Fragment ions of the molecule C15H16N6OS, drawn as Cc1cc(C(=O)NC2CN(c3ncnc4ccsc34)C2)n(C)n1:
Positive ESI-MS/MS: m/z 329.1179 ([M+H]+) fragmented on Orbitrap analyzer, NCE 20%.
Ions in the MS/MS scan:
W (<5%) at m/z 164.028 / 178.098 / 190.043 / 208.054.
M (5-30%) at m/z 97.076 / 233.049.
S (>30%) at m/z 329.118.
